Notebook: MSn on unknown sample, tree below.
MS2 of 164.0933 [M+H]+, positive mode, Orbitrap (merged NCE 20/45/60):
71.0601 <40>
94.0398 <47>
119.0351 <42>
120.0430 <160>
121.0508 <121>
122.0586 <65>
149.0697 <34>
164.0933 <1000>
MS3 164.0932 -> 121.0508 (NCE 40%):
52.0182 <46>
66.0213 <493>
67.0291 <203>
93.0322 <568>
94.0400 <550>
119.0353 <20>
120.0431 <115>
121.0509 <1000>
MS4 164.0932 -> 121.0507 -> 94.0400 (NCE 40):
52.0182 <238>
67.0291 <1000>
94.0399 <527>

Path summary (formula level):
C7H10N5+ -(C2H5N)-> C5H5N4+ -(CHN)-> C4H4N3+
Which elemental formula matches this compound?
C7H9N5
Class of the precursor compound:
Purines and purine derivatives
Identify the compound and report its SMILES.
CN(C)c1ncnc2nc[nH]c12
Identify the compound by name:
6-dimethylaminopurine
